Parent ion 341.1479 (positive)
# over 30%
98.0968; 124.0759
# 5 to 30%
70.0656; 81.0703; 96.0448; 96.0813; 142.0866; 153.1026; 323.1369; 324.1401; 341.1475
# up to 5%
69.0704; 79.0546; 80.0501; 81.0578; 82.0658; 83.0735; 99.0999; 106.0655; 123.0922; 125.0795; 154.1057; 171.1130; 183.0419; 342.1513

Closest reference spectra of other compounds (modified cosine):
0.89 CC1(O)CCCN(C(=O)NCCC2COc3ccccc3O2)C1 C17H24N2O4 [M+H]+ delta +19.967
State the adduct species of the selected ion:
[M+H]+
Formula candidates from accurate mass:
C13H29N2O2PS2 (-0.5 ppm), C17H19F3N2O2 (+2.2 ppm), C9H18F2N8O4 (-3.8 ppm), C11H21F5N2O4 (-4.5 ppm), C14H26ClFN2O2S (+5.5 ppm); 61 CHNOPSFCl formulas within 10 ppm
Best-fit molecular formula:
C17H19F3N2O2
Write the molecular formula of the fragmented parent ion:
C17H20F3N2O2+
What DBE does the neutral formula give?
8
Functional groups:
alcohol, urea, benzene ring, piperidine, trifluoromethyl, alkyne
Give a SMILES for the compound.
c1(C(F)(F)F)cccc(C#CCNC(=O)N2CCCC(C)(O)C2)c1
Common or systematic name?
3-hydroxy-3-methyl-N-{3-[3-(trifluoromethyl)phenyl]prop-2-yn-1-yl}piperidine-1-carboxamide
MS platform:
Bruker timsTOF Pro 2
Energy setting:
stepped 20/40/60 eV
CCS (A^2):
182.9
